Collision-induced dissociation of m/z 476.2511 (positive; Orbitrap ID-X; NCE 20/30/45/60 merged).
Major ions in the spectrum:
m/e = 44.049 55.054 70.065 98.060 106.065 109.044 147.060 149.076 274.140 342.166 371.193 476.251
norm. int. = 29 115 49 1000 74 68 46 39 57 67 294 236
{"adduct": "[M+H]+", "formula": "C29H31F2N3O", "smiles": "O=C1NCN(c2ccccc2)C12CCN(CCCC(c1ccc(F)cc1)c1ccc(F)cc1)CC2", "name": "Fluspirilene"}
